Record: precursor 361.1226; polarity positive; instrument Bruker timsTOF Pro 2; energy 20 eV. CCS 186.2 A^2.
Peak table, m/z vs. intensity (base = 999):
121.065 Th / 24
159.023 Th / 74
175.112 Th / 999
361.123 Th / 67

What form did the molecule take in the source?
[M+H]+
neutral_monoisotopic_mass:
360.1144
Main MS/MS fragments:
175.112 C12H15O+; 159.023 C5H7N2O2S+
How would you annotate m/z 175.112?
C12H15O+
The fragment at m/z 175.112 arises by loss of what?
C6H6N2O3S
Formula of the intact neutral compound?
C18H20N2O4S
Rings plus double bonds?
10
Q: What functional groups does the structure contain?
carboxylic acid; amide; methoxy; benzene ring; thiazole
2D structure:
COc1cccc(C2(C(=O)NCc3nc(C(=O)O)cs3)CCCC2)c1
